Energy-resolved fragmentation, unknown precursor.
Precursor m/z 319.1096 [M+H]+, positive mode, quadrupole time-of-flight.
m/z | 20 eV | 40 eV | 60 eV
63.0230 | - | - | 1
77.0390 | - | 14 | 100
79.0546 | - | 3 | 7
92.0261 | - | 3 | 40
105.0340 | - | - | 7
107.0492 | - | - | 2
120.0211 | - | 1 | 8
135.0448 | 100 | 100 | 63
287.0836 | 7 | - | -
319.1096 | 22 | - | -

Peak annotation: 92.0261 C6H4O+, 77.0390 C6H5+. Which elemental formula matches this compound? C16H15FN2O4. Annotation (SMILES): COC(=O)Nc1cc(NC(=O)c2ccccc2OC)ccc1F. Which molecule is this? methyl N-[2-fluoro-5-(2-methoxybenzamido)phenyl]carbamate.
